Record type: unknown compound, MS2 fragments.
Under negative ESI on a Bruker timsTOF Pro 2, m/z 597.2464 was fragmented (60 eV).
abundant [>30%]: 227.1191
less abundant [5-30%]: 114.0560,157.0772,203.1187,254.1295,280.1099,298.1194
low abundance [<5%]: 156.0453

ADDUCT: [2M-H]-
FORMULA: C16H17N3O3
NAME: (2R)-1-[1-(2-methylphenyl)-1H-pyrazole-4-carbonyl]pyrrolidine-2-carboxylic acid
SMILES: Cc1ccccc1-n1cc(C(=O)N2CCCC2C(=O)O)cn1
